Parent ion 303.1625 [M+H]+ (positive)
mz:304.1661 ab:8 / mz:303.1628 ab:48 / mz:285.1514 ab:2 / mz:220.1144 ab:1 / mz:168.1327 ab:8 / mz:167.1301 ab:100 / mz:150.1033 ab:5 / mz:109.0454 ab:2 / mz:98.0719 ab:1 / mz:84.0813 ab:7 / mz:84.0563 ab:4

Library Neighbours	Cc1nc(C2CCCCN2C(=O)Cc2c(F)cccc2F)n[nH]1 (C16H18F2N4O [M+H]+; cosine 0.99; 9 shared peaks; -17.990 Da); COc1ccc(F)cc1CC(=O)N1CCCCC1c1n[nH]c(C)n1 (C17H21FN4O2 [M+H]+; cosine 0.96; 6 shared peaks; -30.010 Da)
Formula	C16H19FN4O
Precursor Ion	C16H20FN4O+
Fragments	84.0813 C5H10N+, 84.0563 C3H6N3+
Rdbe	9
Smiles	Cc1nc(C2CCCCN2C(=O)Cc2ccccc2F)n[nH]1
Instrument	Bruker timsTOF Pro 2
Collision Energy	20 eV
Ccs	168.5
